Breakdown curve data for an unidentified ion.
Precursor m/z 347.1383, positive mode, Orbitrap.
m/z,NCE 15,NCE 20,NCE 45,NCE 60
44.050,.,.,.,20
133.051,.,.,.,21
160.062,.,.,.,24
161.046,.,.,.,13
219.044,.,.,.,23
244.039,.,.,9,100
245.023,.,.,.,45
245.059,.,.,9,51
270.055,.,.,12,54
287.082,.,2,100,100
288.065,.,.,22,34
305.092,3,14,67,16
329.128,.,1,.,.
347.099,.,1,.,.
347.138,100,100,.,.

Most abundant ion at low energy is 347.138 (C16H20ClN6O+); at high energy it is 287.082 (C13H12ClN6+).
{"adduct": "[M+H]+", "fragments": "305.092 C13H14ClN6O+; 288.065 C13H11ClN5O+; 287.082 C13H12ClN6+; 270.055 C13H9ClN5+; 244.039 C11H7ClN5+; 161.046 C7H5N4O+; 160.062 C7H6N5+; 44.050 C2H6N+", "formula": "C16H19ClN6O", "class": "Purines and purine derivatives", "smiles": "CC(C)n1cnc2c(Nc3cccc(Cl)c3)nc(NCCO)nc21"}
